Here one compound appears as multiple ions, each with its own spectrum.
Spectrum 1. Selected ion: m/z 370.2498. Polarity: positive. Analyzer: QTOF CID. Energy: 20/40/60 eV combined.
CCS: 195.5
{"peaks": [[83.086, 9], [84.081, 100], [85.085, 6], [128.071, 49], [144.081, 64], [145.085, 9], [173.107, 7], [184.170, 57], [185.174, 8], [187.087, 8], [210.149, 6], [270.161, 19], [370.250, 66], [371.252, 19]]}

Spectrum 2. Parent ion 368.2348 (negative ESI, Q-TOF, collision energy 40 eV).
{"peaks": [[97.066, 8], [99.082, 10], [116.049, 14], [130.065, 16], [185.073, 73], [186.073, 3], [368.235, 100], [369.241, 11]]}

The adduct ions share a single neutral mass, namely 369.2425 from 370.2498 as [M+H]+; 369.2421 from 368.2348 as [M-H]-.
- Suggest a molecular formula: C22H31N3O2
- Key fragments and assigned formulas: from the [M-H]- precursor, 185.073 C11H9N2O-, 130.065 C9H8N-, 116.049 C8H6N-, 99.082 C6H11O-, 97.066 C6H9O-
- Structural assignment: O=C(NCCc1c[nH]c2ccccc12)N1CCC(OCC2CCCC2)CC1
- What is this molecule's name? 4-(cyclopentylmethoxy)-N-[2-(1H-indol-3-yl)ethyl]piperidine-1-carboxamide
